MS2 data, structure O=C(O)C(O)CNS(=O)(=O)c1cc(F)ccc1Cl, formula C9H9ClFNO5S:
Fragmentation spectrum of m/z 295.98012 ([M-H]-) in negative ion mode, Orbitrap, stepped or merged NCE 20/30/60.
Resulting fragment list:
295.97947: 29 = C9H8ClFNO5S-, 216.01294: 4 = C8H7FNO3S-, 207.96325: 100, 144.00192: 26, 108.02528: 13, 77.96512: 43 = NO2S-
